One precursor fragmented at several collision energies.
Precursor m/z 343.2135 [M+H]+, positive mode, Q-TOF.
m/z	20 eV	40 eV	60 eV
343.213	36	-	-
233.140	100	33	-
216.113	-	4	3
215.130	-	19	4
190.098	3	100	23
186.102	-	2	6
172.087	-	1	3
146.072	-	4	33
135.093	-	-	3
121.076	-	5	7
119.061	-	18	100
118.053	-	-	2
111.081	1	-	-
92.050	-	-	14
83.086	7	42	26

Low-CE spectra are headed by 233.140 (C12H17N4O+); high-CE spectra are headed by 119.061 (C7H7N2+).
fragments	233.140 C12H17N4O+; 215.130 C12H15N4+; 190.098 C10H12N3O+; 146.072 C8H8N3+; 119.061 C7H7N2+; 92.050 C6H6N+; 83.086 C6H11+
formula	C19H26N4O2
smiles	c1(C(=O)N2CCN(C(=O)C3CCCCC3)CC2)ccnc(C2CC2)n1
